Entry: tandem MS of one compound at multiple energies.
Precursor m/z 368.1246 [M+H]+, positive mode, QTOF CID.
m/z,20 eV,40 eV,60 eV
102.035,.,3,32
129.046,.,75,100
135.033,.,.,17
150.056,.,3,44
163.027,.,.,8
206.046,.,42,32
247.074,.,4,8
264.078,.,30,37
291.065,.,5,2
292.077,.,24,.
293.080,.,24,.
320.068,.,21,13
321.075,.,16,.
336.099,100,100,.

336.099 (C18H14N3O4+) rules the low-energy spectrum, and 129.046 (C8H5N2+) rules the high-energy one.
Fragments: 336.099 C18H14N3O4+; 320.068 C17H10N3O4+; 264.078 C15H10N3O2+; 206.046 C10H8NO4+; 150.056 C8H8NO2+; 129.046 C8H5N2+; 102.035 C7H4N+
Formula: C19H17N3O5
Smiles: COC(=O)c1cc(OC)c(OC)cc1NC(=O)c1cnc2ccccc2n1
